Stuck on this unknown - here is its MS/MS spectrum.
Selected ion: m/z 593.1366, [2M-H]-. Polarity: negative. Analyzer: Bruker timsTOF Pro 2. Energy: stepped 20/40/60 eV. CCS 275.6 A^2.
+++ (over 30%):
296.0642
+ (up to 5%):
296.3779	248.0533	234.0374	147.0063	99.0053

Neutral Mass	297.0725
Formula	C13H10F3N3O2
Groups	amide, phenol, benzene ring, pyrazole, aryl fluoride
Smiles	O=C(c1cc(F)c(F)c(O)c1F)N1CCc2[nH]ncc2C1
